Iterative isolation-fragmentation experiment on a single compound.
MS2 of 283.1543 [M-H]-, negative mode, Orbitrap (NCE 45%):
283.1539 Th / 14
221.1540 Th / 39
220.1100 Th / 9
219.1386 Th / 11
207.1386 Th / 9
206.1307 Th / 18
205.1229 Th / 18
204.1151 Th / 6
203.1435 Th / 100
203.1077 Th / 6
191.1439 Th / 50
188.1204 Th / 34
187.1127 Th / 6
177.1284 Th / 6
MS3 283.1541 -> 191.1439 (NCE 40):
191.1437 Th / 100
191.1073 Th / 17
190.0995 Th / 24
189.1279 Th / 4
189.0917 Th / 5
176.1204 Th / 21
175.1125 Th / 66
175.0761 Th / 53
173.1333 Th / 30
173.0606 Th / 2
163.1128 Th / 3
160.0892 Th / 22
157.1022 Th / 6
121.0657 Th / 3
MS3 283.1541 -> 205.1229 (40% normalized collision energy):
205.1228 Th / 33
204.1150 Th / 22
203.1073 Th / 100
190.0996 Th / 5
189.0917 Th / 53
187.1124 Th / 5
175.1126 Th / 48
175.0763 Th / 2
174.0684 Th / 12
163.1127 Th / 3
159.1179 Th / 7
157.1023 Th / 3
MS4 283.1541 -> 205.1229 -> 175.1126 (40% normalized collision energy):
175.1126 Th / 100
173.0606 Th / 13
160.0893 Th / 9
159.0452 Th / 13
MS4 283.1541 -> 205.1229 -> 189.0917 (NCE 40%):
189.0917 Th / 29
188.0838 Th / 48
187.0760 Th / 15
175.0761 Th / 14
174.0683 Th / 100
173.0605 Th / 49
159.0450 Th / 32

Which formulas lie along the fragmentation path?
C15H23O5- -(C2H4O4)-> C13H19O-
C15H23O5- -(C2H6O3)-> C13H17O2- -(CH2O)-> C12H15O-
C15H23O5- -(C2H6O3)-> C13H17O2- -(CH4)-> C12H13O2-
What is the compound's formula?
C15H24O5
Structure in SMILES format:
CC1(C)CCCC2(C)C1C(O)C=C(CO)C2(O)C(=O)O
